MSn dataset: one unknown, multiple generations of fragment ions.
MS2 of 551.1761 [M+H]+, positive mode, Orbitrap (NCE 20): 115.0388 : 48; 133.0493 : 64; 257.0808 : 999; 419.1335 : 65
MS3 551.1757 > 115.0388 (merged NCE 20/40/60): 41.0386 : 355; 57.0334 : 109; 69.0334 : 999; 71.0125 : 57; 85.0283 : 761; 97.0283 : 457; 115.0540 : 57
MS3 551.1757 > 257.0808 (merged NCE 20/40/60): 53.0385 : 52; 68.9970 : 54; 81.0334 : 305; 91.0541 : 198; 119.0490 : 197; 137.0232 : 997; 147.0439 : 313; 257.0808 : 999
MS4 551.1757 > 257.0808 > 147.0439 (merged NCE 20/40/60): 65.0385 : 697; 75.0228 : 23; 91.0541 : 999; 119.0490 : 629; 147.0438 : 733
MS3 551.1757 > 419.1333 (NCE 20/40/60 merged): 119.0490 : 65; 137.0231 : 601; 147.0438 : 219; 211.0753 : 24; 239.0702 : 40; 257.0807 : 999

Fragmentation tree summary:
C26H31O13+ -(C21H24O10)-> C5H7O3+
C26H31O13+ -(C11H18O9)-> C15H13O4+ -(C6H6O2)-> C9H7O2+
C26H31O13+ -(C5H8O4)-> C21H23O9+
FORMULA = C26H30O13
CLASS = Flavonoids
NP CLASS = Shikimates and Phenylpropanoids / Flavonoids / Chalcones
SMILES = O=C(C=Cc1ccc(O)cc1)c1ccc(OC2OC(CO)C(O)C(O)C2OC2OCC(O)(CO)C2O)cc1O
NAME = Licraside
REPORTED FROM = Glycyrrhiza uralensis, Glycyrrhiza inflata, Glycyrrhiza glabra and 1 more
